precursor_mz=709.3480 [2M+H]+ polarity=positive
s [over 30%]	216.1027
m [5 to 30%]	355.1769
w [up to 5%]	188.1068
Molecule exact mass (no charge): 354.1692
Formula: C19H22N4O3
Which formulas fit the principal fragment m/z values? 355.1769 C19H23N4O3+, 216.1027 C13H14NO2+, 188.1068 C12H14NO+
Substructure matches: amide, lactam, benzene ring
Elucidated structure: O=C(N)c1cc(NC(=O)C(c2ccccc2)N2CCCCC2=O)cn1C
Instrument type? Bruker timsTOF Pro 2
Which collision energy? 20 eV
Collision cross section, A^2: 265.7
